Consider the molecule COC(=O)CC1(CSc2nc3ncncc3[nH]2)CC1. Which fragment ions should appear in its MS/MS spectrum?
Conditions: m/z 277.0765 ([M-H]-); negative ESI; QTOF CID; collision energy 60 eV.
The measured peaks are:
#m/z (Th)	int	annotation
90.010	0.07
92.026	0.20
95.979	0.30
117.020	0.09	C5HN4-
119.036	0.70	C5H3N4-
121.981	0.04
122.989	0.47	C6H3OS-
148.993	0.19	C5HN4S-
150.001	0.34
151.009	1.00	C5H3N4S-
